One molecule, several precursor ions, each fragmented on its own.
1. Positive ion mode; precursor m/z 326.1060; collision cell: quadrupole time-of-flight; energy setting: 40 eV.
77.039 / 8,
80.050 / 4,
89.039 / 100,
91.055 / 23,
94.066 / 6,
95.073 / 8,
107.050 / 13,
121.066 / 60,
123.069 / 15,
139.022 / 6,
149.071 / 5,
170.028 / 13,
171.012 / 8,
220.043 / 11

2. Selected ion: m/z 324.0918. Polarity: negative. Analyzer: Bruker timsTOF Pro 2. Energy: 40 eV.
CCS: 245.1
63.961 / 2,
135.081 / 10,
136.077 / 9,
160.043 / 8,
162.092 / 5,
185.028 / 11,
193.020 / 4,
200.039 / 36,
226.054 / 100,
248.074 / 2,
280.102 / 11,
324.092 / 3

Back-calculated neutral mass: 325.0987 from 326.1060 as [M+H]+, 325.0991 from 324.0918 as [M-H]-.
FORMULA	C15H19NO5S
FRAGMENTS	from the [M+H]+ precursor, 170.028 C7H8NO2S+; 123.069 C7H9NO+; 121.066 C8H9O+; 91.055 C7H7+; 89.039 C7H5+
SMILES	COCc1cccc(S(=O)(=O)N2C3CCC2C(C(=O)O)C3)c1
